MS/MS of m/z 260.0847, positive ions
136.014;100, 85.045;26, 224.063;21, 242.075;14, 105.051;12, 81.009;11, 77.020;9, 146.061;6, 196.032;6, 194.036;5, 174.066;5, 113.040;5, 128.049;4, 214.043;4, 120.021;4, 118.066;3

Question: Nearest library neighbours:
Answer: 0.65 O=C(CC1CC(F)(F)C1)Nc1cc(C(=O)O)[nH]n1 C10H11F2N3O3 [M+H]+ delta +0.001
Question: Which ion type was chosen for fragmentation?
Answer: [M+H]+
Question: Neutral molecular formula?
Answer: C10H11F2N3O3
Question: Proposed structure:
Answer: n1[nH]c(C(=O)O)cc1NC(=O)C1(C(F)F)CCC1
Question: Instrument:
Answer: Bruker timsTOF Pro 2
Question: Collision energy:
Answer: 40 eV
Question: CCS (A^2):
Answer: 157.1
